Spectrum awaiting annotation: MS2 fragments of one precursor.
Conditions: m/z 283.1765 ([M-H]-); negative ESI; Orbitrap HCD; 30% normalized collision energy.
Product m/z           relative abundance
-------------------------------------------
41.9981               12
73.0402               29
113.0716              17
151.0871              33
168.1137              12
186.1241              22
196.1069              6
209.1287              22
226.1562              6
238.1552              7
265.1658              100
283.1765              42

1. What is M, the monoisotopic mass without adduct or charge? 284.1848
2. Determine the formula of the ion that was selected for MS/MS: C13H23N4O3-
3. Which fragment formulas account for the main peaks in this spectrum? 265.1658 C13H21N4O2-, 209.1287 C11H17N2O2-, 186.1241 C8H16N3O2-, 151.0871 C8H11N2O-, 73.0402 C2H5N2O-
4. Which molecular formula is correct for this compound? C13H24N4O3
5. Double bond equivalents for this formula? 4
6. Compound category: Organic acids and derivatives > Carboxylic acids and derivatives > Amino acids, peptides, and analogues
7. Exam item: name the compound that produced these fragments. Melanostatin
8. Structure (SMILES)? N(C(=O)C1CCCN1)C(CC(C)C)C(=O)NCC(N)=O
9. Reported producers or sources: Streptomyces clavifer
